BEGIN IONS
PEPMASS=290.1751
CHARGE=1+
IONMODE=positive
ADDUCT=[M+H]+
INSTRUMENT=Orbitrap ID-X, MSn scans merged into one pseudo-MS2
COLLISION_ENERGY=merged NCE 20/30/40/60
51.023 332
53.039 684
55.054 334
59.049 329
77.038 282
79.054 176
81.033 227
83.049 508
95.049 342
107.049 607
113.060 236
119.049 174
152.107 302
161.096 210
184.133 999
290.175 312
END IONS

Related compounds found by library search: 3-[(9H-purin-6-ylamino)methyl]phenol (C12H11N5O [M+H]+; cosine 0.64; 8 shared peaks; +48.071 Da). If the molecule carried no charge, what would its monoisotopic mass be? 289.1678. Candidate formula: C17H23NO3. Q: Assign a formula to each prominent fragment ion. 184.133 C10H18NO2+; 107.049 C7H7O+; 53.039 C4H5+. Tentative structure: C1c2ccccc2OC(C)(C)CN1CC1(C(=O)OC)CC1.
